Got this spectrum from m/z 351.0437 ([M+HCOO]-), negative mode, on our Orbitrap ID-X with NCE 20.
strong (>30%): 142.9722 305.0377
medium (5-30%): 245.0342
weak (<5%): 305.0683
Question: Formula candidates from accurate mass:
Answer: C12H11ClN6S (+0.2 ppm), C7H14ClF2N4O3P (-1.7 ppm), C10H13ClFN4O2P (+2.1 ppm), C17H10N2O2S (-2.6 ppm); 39 CHNOPSFCl formulas within 5 ppm
Question: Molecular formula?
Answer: C12H11ClN6S
Question: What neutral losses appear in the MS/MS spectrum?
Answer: CH2O2 (formic acid from the adduct) to 305.0377
Question: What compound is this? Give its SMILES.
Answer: Clc1ccc(SCCNc2ccc3nnnn3n2)cc1
